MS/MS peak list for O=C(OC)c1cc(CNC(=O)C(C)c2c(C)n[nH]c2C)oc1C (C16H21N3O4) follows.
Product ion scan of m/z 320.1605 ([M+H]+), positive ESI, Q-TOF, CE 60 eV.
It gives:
121.0288 1.00
123.0921 0.66
93.0337 0.26
65.0387 0.09
82.0650 0.08
79.0179 0.07
68.0493 0.05
83.0723 0.04
153.0551 0.04
97.0763 0.03
67.0416 0.03
94.0654 0.03
120.0445 0.02
80.0497 0.02
